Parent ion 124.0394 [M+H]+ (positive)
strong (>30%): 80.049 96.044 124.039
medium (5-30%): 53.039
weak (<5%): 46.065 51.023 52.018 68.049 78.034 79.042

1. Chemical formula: C6H5NO2
2. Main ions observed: 96.044 C5H6NO+; 80.049 C5H6N+; 78.034 C5H4N+
3. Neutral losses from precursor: CO (carbon monoxide) to 96.044; CO2 (carbon dioxide) to 80.049; CH2O2 (formic acid (or H2O + CO)) to 78.034
4. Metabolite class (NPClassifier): Alkaloids > Nicotinic acid alkaloids > Pyridine alkaloids
5. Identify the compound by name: nicotinic acid
6. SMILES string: C(=O)(O)c1cccnc1
7. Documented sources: Homo sapiens, Angelica sinensis and 12 more
8. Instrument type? Orbitrap ID-X
9. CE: stepped or merged NCE 20/60
